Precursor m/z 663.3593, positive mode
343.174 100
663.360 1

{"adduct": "[2M+Na]+", "formula": "C16H24N4O3", "precursor_ion": "C32H48N8NaO6+", "instrument": "Bruker timsTOF Pro 2", "collision_energy": "20 eV", "ccs": "254.6"}
